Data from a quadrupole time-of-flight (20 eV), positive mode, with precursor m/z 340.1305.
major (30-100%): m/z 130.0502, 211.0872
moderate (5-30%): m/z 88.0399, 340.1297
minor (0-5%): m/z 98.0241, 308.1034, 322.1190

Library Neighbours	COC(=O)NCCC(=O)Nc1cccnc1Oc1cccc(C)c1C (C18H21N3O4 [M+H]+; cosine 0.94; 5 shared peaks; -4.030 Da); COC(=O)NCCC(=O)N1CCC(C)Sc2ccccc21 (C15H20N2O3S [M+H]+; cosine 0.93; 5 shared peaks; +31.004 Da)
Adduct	[M+H]+
Neutral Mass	339.1219
Candidate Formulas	C18H17N3O4 (+3.9 ppm), C18H17F4NO (-4.1 ppm), C13H23F2N3OS2 (-5.4 ppm), C9H20F3N3O7 (-6.2 ppm), C8H18F5N7S (-9.5 ppm); 61 CHNOPSFCl formulas within 10 ppm
Formula	C18H17N3O4
Groups	amide; methoxy; carbamate; benzene ring
Name	methyl N-(2-{[4-(1,3-benzoxazol-2-yl)phenyl]carbamoyl}ethyl)carbamate
Smiles	COC(=O)NCCC(=O)Nc1ccc(-c2nc3ccccc3o2)cc1
